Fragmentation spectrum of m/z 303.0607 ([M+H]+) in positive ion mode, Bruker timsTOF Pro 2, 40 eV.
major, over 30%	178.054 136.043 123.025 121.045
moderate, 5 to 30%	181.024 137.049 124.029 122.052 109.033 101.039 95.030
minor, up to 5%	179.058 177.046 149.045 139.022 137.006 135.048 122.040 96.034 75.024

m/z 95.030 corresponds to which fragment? C6H4F+. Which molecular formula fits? C15H11FN2O2S. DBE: 11. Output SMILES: Oc1ccccc1SCc1nnc(-c2cccc(F)c2)o1. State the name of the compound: 2-({[5-(3-fluorophenyl)-1,3,4-oxadiazol-2-yl]methyl}sulfanyl)phenol.
